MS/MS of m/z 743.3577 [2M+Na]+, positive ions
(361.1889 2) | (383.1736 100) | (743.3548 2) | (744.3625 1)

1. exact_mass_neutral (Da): 360.1838
2. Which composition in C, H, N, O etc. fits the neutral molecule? C23H24N2O2
3. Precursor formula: C46H48N4NaO4+
4. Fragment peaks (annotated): 383.1736 C23H24N2NaO2+
5. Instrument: Bruker timsTOF Pro 2
6. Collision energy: 20/40/60 eV combined
7. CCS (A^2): 262.6
